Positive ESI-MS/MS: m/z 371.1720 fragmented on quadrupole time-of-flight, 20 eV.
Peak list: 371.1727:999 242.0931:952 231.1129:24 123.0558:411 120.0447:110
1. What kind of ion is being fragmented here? [M+K]+
2. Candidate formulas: C19H28N2O3 (-3.5 ppm), C17H27F3N2O (+3.9 ppm), C16H29FN2O4 (-6.9 ppm); 18 CHNOPSFCl formulas within 10 ppm
3. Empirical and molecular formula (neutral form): C19H28N2O3
4. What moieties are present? amide; tertiary amine; benzene ring; morpholine
5. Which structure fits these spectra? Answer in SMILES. CN(C)C(=O)COc1ccccc1CN1CCOC2(CCCC2)C1
